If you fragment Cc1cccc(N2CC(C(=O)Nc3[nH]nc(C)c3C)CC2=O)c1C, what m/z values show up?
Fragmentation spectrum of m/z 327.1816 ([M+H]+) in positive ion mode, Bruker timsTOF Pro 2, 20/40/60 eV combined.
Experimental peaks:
+++, > 30 %: 112.0873, 216.1027, 327.1820
++, 5–30 %: 105.0702, 134.0970, 166.0981, 188.1073, 194.0933, 206.0952
CCS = 182.2
